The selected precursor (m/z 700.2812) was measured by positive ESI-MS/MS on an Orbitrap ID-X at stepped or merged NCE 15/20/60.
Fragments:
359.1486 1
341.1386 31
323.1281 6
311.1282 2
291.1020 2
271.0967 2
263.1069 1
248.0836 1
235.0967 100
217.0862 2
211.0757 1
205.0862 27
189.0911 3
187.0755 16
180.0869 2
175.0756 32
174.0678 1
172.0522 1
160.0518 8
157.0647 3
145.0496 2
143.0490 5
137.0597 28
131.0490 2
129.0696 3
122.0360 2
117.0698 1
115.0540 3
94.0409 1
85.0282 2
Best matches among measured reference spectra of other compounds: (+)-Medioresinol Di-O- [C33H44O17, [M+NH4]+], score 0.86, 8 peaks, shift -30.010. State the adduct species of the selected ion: [M+NH4]+. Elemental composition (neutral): C32H42O16. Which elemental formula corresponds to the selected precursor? C32H46NO16+. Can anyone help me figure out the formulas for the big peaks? 341.1386 C20H21O5+; 323.1281 C20H19O4+; 235.0967 C13H15O4+; 205.0862 C12H13O3+; 187.0755 C12H11O2+; 175.0756 C11H11O2+; 160.0518 C10H8O2+; 137.0597 C8H9O2+. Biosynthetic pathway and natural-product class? Shikimates and Phenylpropanoids / Lignans / Furofuranoid lignans. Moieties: alcohol, methoxy, glycoside, benzene ring. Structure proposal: COc1cc(C2OCC3C(c4ccc(OC5OC(CO)C(O)C(O)C5O)c(OC)c4)OCC23)ccc1OC1OC(CO)C(O)C(O)C1O. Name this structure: Pinoresinol diglucoside. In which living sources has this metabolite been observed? Eucommia ulmoides, Sedum sarmentosum, among others.
